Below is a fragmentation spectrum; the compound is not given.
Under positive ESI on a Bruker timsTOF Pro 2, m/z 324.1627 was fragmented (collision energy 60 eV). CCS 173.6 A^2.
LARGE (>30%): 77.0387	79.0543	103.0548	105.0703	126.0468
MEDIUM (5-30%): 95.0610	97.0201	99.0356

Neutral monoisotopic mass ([M+H]+): 324.1627 - 1.0073 = 323.1554 Da
With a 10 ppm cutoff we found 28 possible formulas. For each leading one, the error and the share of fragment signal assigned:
C17H25NO3S -0.3 ppm, 94%
C15H19F2N5O -1.1 ppm, 100%
C18H18FN5 +2.5 ppm, 100%
C17H23ClFN3 -3.2 ppm, 100%
C15H22FN5S -8.0 ppm, 100%
Candidate C18H18FN5 preferred (+2.5 ppm, RDBE 12); candidates such as C15H19F2N5O achieve the same coverage only with more heteroatom kinds.
Annotated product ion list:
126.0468 C5H5FN3+, loss of C13H14N2
105.0703 C8H9+, loss of C10H10FN5
103.0548 C8H7+, loss of C10H12FN5
79.0543 C6H7+, loss of C12H12FN5
77.0387 C6H5+, loss of C12H14FN5; phenyl
Annotated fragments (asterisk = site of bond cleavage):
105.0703 *CCc1ccccc1
103.0548 *CCc1ccccc1
79.0543 *c1ccccc1
77.0387 *c1ccccc1
Our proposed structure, Fc1cnc(N2CCc3c(ncn3CCc3ccccc3)C2)nc1, matches the formula C18H18FN5.
